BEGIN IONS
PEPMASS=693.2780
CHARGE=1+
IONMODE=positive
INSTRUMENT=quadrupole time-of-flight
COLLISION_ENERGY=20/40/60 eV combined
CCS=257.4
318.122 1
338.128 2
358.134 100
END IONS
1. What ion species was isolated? [2M+Na]+
2. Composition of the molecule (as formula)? C17H19F2N3O2
3. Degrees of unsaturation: 9
4. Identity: N-(2,2-difluoro-1-methylcyclohexyl)-9-methyl-4-oxo-4H-pyrido[1,2-a]pyrimidine-3-carboxamide
5. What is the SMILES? Cc1cccn2c(=O)c(C(=O)NC3(C)CCCCC3(F)F)cnc12
